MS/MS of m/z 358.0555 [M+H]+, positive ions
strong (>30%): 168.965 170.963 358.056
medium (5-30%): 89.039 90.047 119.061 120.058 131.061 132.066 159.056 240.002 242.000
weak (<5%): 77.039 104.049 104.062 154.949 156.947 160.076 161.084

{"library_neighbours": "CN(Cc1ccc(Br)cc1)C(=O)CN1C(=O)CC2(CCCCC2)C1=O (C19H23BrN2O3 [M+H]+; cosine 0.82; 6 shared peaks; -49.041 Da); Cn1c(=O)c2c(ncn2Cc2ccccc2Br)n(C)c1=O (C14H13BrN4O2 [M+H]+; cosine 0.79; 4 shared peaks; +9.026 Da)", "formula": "C17H16BrN3O", "fragments": "240.002 C10H11BrNO+, 168.965 C7H6Br+, 159.056 C9H7N2O+, 154.949 C6H4Br+, 131.061 C8H7N2+, 119.061 C7H7N2+, 90.047 C7H6+, 89.039 C7H5+", "smiles": "CN(Cc1ccc(Br)cc1)C(=O)Cn1cnc2ccccc21", "instrument": "Bruker timsTOF Pro 2", "collision_energy": "20/40/60 eV combined", "ccs": "174.6"}
